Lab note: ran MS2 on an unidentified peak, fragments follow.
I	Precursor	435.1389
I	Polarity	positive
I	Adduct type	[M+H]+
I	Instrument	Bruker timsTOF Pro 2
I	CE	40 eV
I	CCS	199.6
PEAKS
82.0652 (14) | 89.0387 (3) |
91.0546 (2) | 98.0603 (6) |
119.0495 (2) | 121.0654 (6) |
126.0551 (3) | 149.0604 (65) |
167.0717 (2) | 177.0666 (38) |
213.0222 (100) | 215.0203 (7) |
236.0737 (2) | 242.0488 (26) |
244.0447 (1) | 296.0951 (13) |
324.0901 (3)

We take [M+H]+, so the intact neutral weighs 435.1389 - 1.0073 = 434.1316 Da.
Elemental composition C21H23FN2O5S (+1.0 ppm, RDBE 11), picked from 251 formulas within 10 ppm.
Interpreting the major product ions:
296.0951 C14H18NO4S+, loss of C7H6FNO
98.0603 C5H8NO+, loss of C16H16FNO4S
89.0387 C7H5+, loss of C14H19FN2O5S
82.0652 C5H8N+, loss of C16H16FNO5S
Which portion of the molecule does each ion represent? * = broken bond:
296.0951 *C1CCN(S(=O)(=O)c2ccc(CC(=O)OC)cc2)CC1
89.0387 *Cc1ccc(*)cc1
82.0652 *C1CCN(*)CC1
All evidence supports C21H23FN2O5S with the connectivity COC(=O)Cc1ccc(S(=O)(=O)N2CCC(C(=O)Nc3ccc(F)cc3)CC2)cc1.
